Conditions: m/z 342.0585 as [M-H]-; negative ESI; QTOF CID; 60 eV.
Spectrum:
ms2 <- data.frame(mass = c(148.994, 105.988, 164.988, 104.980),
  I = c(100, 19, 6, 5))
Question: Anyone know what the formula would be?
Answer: C13H17N3O4S2
Question: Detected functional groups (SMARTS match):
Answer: alcohol, tertiary amine, sulfonamide, benzene ring, piperazine, thiazole
Question: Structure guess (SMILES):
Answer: O=c1[nH]c2ccc(S(=O)(=O)N3CCN(CCO)CC3)cc2s1
